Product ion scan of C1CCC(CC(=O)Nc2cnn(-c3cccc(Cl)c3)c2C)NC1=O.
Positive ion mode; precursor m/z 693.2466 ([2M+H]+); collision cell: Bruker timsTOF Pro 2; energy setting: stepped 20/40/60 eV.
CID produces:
98.0605 13 C5H8NO+
171.0922 40
208.0642 17 C10H11ClN3+
250.0747 23 C12H13ClN3O+
347.1269 100 C17H20ClN4O2+
